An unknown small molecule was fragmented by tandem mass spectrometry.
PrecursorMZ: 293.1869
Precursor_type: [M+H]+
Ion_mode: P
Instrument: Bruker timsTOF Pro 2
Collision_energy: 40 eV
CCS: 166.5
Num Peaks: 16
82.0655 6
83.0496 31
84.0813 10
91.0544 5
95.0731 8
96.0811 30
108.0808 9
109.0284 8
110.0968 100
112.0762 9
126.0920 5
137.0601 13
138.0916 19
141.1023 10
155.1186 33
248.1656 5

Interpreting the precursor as [M+H]+ gives M = 293.1869 - 1.0073, i.e. 292.1796 Da.
With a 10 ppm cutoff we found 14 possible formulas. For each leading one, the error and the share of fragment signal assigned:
C9H24N8OS +0.8 ppm, 95%
C16H24N2O3 +3.2 ppm, 100%
C10H25N6O2P +6.7 ppm, 91%
Fragment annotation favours C16H24N2O3, with a +3.2 ppm error and RDBE of 6.
Taking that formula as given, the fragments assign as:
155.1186 C8H15N2O+, loss of C8H10O2
141.1023 C7H13N2O+, loss of C9H12O2
138.0916 C8H12NO+, loss of C8H13NO2
137.0601 C8H9O2+, loss of C8H16N2O
110.0968 C7H12N+, loss of C9H13NO3
96.0811 C6H10N+, loss of C10H15NO3
83.0496 C5H7O+, loss of C11H18N2O2
Substructures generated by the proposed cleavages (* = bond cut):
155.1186 *CCN1CC(C)C(C(N)=O)C1
141.1023 *CN1CC(C)C(C(N)=O)C1
138.0916 *CCN1CC(C)C(C(*)=O)C1
137.0601 *Oc1ccccc1OCC
The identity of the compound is CCOc1ccccc1OCCN1CC(C)C(C(N)=O)C1, formula C16H24N2O3.
